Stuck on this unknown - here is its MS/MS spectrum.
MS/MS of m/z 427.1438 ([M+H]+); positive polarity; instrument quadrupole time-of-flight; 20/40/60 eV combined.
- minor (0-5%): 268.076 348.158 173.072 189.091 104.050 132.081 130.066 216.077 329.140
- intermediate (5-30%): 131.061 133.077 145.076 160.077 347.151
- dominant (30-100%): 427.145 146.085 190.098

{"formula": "C21H22N4O4S", "smiles": "CS(=O)(=O)Cc1nc2ccccc2n1CC(=O)NC1CC(=O)N(c2ccccc2)C1"}
